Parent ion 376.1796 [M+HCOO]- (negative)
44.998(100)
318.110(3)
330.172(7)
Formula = C17H22FN5O
Rdbe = 9
Groups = aniline nitrogen, urea, benzene ring, pyrimidine, aryl fluoride
Smiles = c1cc(F)cc(C(C)NC(=O)NCc2ccnc(C)n2)c1N(C)C
Instrument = Orbitrap ID-X
Collision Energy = NCE 15
